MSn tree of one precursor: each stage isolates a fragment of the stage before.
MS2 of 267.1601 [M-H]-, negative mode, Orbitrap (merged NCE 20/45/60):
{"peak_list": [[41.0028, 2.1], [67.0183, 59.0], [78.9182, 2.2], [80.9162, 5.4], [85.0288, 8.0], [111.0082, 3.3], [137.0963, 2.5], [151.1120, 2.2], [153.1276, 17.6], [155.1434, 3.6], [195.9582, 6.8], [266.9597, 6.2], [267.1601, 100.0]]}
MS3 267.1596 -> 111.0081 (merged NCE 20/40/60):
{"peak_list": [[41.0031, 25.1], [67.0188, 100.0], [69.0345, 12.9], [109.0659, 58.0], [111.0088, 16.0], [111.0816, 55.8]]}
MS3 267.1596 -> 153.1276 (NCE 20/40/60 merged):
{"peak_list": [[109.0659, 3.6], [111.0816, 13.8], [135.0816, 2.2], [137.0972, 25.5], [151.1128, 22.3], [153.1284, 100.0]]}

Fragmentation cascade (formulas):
C15H23O4- -(C10H20O)-> C5H3O3-
C15H23O4- -(C5H6O3)-> C10H17O-
What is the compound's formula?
C15H24O4
What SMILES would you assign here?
CC1CCC(C(C)C)C(OC(=O)C2CC2C(=O)O)C1
